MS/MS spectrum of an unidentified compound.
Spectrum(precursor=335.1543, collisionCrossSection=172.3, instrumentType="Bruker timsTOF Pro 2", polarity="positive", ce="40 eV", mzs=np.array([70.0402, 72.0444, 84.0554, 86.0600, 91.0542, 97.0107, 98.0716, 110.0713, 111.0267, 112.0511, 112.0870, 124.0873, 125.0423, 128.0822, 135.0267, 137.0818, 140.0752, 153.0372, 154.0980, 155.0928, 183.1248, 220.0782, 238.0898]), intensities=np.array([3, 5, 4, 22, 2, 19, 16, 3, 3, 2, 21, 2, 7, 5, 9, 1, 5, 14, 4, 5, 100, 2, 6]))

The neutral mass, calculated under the [M+H]+ assumption, is 335.1543 - 1.0073 = 334.1470 Da.
Mass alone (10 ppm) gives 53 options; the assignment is C16H22N4O2S, error +2.0 ppm, RDBE 8.
My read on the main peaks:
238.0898 C12H16NO2S+, loss of C4H7N3
183.1248 C8H15N4O+, loss of C8H8OS
153.0372 C8H9OS+, loss of C8H14N4O
135.0267 C8H7S+, loss of C8H16N4O2
125.0423 C7H9S+, loss of C9H14N4O2
112.0870 C5H10N3+, loss of C11H13NO2S
98.0716 C4H8N3+, loss of C12H15NO2S
97.0107 C5H5S+, loss of C11H18N4O2
86.0600 C4H8NO+, loss of C12H15N3OS
Interpreted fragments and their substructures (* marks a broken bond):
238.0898 *C1CN(C(=O)CCCc2cccs2)CCO1
183.1248 *N1CCOC(c2nncn2CC)C1
153.0372 *C(=O)CCCc1cccs1
125.0423 *CCCc1cccs1
Name: 1-[2-(4-ethyl-4H-1,2,4-triazol-3-yl)morpholin-4-yl]-4-(thiophen-2-yl)butan-1-one; Formula: C16H22N4O2S; SMILES: CCn1cnnc1C1CN(C(=O)CCCc2cccs2)CCO1
